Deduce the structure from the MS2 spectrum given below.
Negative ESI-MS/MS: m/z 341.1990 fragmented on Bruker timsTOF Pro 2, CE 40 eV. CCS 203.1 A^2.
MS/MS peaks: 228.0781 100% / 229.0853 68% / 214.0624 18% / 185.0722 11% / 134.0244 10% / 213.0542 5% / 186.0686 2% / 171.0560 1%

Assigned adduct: [M-H]-. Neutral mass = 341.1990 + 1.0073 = 342.2063 Da.
Only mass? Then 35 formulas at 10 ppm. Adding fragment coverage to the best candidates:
C12H26N10S 0.0 ppm, 94%
C19H26N4O2 +2.0 ppm, 100%
C18H31ClN2O2 -3.3 ppm, 90%
C14H27ClN8 +4.5 ppm, 99%
Taking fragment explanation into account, C19H26N4O2 ranks highest (+2.0 ppm; RDBE 9).
Top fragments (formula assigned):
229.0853 C12H11N3O2-, loss of C7H14N
228.0781 C12H10N3O2-, loss of C7H15N
214.0624 C11H8N3O2-, loss of C8H17N
213.0542 C11H7N3O2-, loss of C8H18N
185.0722 C11H9N2O-, loss of C8H16N2O
134.0244 C7H4NO2-, loss of C12H21N3
Possible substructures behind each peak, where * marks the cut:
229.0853 *Oc1ccc(NC(=O)c2cnn(C)c2C)cc1
228.0781 *Oc1ccc(NC(=O)c2cnn(C)c2C)cc1
134.0244 *Oc1ccc(NC(*)=O)cc1
Annotated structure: 1,5-dimethyl-N-{4-[2-(3-methylpyrrolidin-1-yl)ethoxy]phenyl}-1H-pyrazole-4-carboxamide (C19H26N4O2), Cc1c(C(=O)Nc2ccc(OCCN3CCC(C)C3)cc2)cnn1C
